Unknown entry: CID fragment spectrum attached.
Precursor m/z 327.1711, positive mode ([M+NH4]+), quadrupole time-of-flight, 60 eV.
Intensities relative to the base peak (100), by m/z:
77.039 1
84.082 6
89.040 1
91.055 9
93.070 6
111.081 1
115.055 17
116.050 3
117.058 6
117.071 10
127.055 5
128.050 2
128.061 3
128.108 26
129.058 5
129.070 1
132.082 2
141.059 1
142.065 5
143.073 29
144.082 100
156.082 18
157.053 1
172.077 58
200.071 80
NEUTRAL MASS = 309.1365
PRECURSOR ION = C19H23N2O3+
FRAGMENTS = 200.071 C12H10NO2+; 172.077 C11H10NO+; 156.082 C11H10N+; 144.082 C10H10N+; 143.073 C10H9N+; 117.071 C9H9+; 115.055 C9H7+; 91.055 C7H7+
DIAGNOSTIC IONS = 91.055 = benzyl/tropylium
FORMULA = C19H19NO3
RDBE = 11
GROUPS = carboxylic acid; amide; benzene ring
SMILES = Cc1cccc(NC(=O)CC2(C(=O)O)Cc3ccccc3C2)c1
